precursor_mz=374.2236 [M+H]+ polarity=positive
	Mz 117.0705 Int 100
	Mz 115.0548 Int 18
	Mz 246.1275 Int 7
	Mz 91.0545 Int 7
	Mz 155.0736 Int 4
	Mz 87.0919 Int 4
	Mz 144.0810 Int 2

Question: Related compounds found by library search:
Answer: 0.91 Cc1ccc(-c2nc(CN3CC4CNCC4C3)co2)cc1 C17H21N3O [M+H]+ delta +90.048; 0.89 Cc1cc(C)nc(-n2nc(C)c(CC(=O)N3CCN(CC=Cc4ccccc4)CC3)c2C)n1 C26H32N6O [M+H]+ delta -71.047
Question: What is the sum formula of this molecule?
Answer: C24H27N3O
Question: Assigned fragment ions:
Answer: 155.0736 C11H9N+; 117.0705 C9H9+; 115.0548 C9H7+; 91.0545 C7H7+; 87.0919 C4H11N2+
Question: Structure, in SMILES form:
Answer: O=C(CCc1c[nH]c2ccccc12)N1CCN(CC=Cc2ccccc2)CC1
Question: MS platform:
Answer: Bruker timsTOF Pro 2
Question: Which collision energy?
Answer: 40 eV
Question: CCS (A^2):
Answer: 192.8
